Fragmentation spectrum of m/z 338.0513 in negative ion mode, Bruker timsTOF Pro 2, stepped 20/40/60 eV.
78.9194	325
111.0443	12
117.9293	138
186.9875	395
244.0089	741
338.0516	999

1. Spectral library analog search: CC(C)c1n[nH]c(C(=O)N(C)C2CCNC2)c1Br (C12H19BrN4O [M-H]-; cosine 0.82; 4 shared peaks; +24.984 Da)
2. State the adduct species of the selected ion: [M-H]-
3. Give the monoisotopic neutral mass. 339.0582
4. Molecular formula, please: C14H18BrN3O2
5. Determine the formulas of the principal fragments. 244.0089 C8H11BrN3O-, 186.9875 C6H8BrN2-, 78.9194 Br-
6. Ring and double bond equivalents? 7
7. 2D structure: CC(C)c1n[nH]c(C(=O)N(C)C(C)c2ccco2)c1Br
8. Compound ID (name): 4-bromo-N-[1-(furan-2-yl)ethyl]-N-methyl-3-(propan-2-yl)-1H-pyrazole-5-carboxamide
